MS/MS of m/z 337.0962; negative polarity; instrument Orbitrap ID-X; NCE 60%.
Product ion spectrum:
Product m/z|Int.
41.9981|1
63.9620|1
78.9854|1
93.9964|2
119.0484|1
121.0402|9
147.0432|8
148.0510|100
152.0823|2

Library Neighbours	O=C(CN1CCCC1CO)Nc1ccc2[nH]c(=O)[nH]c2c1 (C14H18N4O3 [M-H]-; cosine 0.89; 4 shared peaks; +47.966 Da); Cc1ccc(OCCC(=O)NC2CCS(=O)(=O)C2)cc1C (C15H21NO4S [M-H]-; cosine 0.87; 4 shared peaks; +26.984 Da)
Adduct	[M-H]-
Candidate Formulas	C17H14F4N2O (-2.2 ppm), C11H22ClF3N2O2S (-2.3 ppm), C14H18N4O4S (-4.1 ppm); 42 CHNOPSFCl formulas within 5 ppm
Formula	C14H18N4O4S
Rdbe	8
Smiles	Cc1ccc(-c2noc(C3CCN(S(C)(=O)=O)CC3)n2)c(=O)[nH]1
